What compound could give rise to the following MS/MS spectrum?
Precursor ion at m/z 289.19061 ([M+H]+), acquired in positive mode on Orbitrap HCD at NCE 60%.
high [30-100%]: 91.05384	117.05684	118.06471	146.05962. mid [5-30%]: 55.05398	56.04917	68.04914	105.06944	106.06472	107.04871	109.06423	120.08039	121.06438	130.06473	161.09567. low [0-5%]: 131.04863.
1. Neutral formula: C17H24N2O2
2. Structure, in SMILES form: C1CN(C(=O)c2cccnc2C2CC2)CC1(CO)CCC
